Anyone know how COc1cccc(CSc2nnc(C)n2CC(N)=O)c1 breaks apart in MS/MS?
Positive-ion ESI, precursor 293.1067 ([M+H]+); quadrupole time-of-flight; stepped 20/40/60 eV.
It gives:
# s (> 30 %)
121.065
# m (5–30 %)
91.055, 293.107, 77.039, 78.046, 276.080
# w (≤ 5 %)
106.042
Ion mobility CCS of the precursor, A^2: 163.8
